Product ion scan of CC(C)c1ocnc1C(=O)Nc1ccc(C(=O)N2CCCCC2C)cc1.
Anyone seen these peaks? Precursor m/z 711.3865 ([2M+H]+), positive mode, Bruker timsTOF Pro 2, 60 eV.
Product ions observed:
major: 138.056 [C7H8NO2+], 257.093 [C14H13N2O3+], 356.198 [C20H26N3O3+]
moderate: 126.092 [C7H12NO+], 219.150 [C13H19N2O+]
minor: 120.045 [C7H6NO+], 121.030 [C7H5O2+]
